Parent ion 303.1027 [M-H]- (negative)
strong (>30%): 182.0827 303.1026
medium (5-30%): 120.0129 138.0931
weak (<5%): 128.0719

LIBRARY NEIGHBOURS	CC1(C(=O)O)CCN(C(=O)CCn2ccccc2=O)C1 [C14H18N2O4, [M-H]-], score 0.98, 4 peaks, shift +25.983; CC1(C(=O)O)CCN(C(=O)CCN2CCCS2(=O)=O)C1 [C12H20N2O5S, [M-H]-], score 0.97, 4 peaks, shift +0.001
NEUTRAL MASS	304.1093
FORMULA	C12H20N2O5S
PRECURSOR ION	C12H19N2O5S-
FRAGMENTS	182.0827 C9H12NO3-, 138.0931 C8H12NO-, 120.0129 C3H6NO2S-
SMILES	O=C(O)C1CCCN(C(=O)CCN2CCCS2(=O)=O)C1
NAME	1-[3-(1,1-dioxo-1lambda6,2-thiazolidin-2-yl)propanoyl]piperidine-3-carboxylic acid
INSTRUMENT	Bruker timsTOF Pro 2
COLLISION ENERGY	20 eV
CCS	163.5
